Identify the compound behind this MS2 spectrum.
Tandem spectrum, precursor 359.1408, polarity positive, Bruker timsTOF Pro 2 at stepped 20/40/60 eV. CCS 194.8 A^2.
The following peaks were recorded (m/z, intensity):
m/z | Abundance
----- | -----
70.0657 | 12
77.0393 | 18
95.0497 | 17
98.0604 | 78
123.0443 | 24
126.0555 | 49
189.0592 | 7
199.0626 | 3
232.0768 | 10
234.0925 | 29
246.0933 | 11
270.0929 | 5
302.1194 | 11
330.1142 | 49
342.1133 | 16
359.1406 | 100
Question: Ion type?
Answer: [M+H]+
Question: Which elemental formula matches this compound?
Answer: C19H19FN2O4
Question: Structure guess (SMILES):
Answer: O(C)c1ccccc1Oc1ccc(NC(=O)C2CCC(=O)NC2)cc1F
